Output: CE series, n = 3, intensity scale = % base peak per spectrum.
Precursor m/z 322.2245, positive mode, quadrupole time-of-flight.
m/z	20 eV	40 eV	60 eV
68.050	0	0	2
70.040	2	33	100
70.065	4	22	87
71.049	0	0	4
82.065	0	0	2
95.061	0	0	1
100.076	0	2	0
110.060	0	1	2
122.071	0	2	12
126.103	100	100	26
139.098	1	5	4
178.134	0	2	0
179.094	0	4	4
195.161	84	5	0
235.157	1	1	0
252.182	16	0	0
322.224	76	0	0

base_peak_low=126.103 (C6H12N3+); base_peak_high=70.040 (C2H4N3+)
1. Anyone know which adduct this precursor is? [M+H]+
2. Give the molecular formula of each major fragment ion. 252.182 C12H22N5O+, 195.161 C10H19N4+, 126.103 C6H12N3+, 122.071 C6H8N3+, 70.065 C4H8N+, 70.040 C2H4N3+
3. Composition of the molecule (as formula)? C16H27N5O2
4. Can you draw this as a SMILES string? CCCC(=O)NCC(=O)N1CCCC1c1nncn1CC(C)C
